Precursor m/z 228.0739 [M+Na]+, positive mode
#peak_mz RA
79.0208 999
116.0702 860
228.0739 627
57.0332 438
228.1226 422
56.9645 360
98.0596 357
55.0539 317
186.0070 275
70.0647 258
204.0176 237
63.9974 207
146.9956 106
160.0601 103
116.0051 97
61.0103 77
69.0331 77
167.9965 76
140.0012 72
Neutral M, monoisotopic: 205.0851. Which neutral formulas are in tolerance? C5H12ClN7 (+2.0 ppm), C10H11N3O2 (-2.2 ppm), C5H11F4N3O (+4.2 ppm). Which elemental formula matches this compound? C10H11N3O2. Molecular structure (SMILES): Cc1cc(C)n2nc(C)c(C(=O)O)c2n1. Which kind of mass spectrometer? Orbitrap ID-X. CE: merged NCE 20/30/60.
